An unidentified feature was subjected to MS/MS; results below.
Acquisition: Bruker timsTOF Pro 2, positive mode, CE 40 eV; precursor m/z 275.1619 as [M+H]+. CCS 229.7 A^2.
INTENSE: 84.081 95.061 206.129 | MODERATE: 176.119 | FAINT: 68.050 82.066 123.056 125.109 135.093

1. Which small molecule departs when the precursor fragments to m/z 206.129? C2H3N3
2. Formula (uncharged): C13H18N6O
3. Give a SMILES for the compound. Cn1cc(CC(=O)N2CCCC2Cn2ccnn2)cn1
4. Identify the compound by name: 2-(1-methyl-1H-pyrazol-4-yl)-1-[(2S)-2-[(1H-1,2,3-triazol-1-yl)methyl]pyrrolidin-1-yl]ethan-1-one
